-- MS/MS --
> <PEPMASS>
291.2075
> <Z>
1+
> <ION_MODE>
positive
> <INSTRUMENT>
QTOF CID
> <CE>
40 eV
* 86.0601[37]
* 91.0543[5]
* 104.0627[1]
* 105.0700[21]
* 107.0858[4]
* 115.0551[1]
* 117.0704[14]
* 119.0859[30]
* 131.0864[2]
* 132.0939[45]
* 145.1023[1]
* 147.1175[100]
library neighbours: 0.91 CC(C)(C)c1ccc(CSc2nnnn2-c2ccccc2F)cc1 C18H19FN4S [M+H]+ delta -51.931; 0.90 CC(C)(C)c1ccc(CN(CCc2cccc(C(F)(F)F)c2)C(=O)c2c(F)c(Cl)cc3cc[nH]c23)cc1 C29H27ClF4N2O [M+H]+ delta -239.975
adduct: [M+H]+
formula: C17H26N2O2
name: N-[(4-tert-butylphenyl)methyl]-N-methylmorpholine-3-carboxamide
smiles: CN(Cc1ccc(C(C)(C)C)cc1)C(=O)C1COCCN1
